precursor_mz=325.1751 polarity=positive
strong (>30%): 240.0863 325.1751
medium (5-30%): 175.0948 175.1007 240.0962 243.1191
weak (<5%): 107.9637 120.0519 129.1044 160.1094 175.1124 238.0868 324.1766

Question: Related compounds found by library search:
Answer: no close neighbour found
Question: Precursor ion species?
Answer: [M+Na]+
Question: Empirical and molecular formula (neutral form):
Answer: C15H22N6O
Question: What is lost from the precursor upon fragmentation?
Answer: C5H11N (piperidine) to 240.0863
Question: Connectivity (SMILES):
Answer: c1cnc(C(NC(=O)N2CCCCC2)c2nccn2C)n1C
Question: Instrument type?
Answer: Bruker timsTOF Pro 2
Question: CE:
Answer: 20 eV
Question: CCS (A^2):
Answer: 176.5
